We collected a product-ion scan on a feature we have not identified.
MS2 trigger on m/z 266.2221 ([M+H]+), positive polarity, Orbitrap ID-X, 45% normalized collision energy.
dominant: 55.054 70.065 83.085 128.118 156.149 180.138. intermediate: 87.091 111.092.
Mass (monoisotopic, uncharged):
265.2154
Precursor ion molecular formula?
C15H28N3O+
Assign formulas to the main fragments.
180.138 C11H18NO+; 156.149 C8H18N3+; 128.118 C6H14N3+; 111.092 C6H11N2+; 87.091 C4H11N2+; 83.085 C6H11+; 70.065 C4H8N+; 55.054 C4H7+
Give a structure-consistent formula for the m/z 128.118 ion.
C6H14N3+
How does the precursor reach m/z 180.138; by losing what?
C4H10N2
Diagnostic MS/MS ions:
70.065 = pyrrolinium (proline/pyrrolidine immonium)
Deduce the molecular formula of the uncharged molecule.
C15H27N3O
Sum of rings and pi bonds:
4
Substructures:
amide, secondary amine, tertiary amine, piperazine, pyrrolidine
Inferred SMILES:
O=C(CC1CCCC1)N1CCC(N2CCNCC2)C1
